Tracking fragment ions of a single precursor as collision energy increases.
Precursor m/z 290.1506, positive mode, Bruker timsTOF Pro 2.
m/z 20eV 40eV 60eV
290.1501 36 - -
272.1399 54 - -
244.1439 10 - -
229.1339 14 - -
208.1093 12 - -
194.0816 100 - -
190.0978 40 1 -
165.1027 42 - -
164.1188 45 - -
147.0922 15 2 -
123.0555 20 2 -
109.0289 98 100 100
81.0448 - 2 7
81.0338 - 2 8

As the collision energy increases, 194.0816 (C10H12NO3+) gives way to 109.0289 (C6H5O2+) as the dominant ion.
{"adduct": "[M+H]+", "fragments": "272.1399 C15H18N3O2+, 208.1093 C10H14N3O2+, 194.0816 C10H12NO3+, 190.0978 C10H12N3O+, 165.1027 C9H13N2O+, 164.1188 C9H14N3+, 147.0922 C9H11N2+, 123.0555 C6H7N2O+", "formula": "C15H19N3O3", "smiles": "CCn1cc(C2OCCC2NC(=O)c2occc2C)cn1"}
